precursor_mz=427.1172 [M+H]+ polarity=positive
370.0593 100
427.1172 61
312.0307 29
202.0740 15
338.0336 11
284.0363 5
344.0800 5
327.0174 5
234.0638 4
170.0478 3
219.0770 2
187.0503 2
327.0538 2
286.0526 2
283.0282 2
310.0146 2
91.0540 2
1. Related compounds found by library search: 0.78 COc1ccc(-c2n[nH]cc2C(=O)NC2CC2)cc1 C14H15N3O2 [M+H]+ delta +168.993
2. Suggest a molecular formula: C21H19ClN4O4
3. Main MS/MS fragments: 370.0593 C18H13ClN3O4+; 344.0800 C17H15ClN3O3+; 338.0336 C17H9ClN3O3+
4. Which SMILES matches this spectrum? COc1cc2nccc(Oc3ccc(NC(=O)NC4CC4)c(Cl)c3)c2cc1C(N)=O
5. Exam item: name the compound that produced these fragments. Lenvatinib
6. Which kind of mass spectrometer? Orbitrap ID-X
7. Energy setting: stepped or merged NCE 20/45/60
